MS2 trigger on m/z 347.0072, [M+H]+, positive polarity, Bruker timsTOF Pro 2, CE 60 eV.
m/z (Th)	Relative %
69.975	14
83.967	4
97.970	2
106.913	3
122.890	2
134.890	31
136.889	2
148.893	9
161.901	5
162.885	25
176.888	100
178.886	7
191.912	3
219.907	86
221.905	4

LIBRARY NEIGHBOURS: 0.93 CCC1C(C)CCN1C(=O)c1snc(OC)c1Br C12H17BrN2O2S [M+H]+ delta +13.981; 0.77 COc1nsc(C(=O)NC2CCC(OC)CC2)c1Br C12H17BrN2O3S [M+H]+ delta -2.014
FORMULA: C12H15BrN2O3S
PRECURSOR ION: C12H16BrN2O3S+
SMILES: COc1nsc(C(=O)N2CCCC3COCC32)c1Br
